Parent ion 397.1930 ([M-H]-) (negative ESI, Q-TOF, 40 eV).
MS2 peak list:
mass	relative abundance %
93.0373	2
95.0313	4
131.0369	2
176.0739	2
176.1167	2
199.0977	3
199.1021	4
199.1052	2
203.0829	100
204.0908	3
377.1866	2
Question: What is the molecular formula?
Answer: C23H27FN2O3
Question: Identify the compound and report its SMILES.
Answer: O=C(NC(c1ccccc1F)C1CCCC1)C1CCN(C(=O)c2ccco2)CC1
